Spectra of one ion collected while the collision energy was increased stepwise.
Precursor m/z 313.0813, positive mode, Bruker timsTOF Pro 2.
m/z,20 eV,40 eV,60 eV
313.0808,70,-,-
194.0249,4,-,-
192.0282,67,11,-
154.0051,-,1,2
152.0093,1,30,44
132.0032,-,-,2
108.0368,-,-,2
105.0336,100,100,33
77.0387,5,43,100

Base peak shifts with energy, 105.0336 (C7H5O+) first, then 77.0387 (C6H5+) at the top of the ramp.
ADDUCT: [M+H]+
FRAGMENTS: 192.0282 C10H7FNS+; 105.0336 C7H5O+; 77.0387 C6H5+
FORMULA: C17H13FN2OS
SMILES: O=C(NCc1nc(-c2ccccc2F)cs1)c1ccccc1
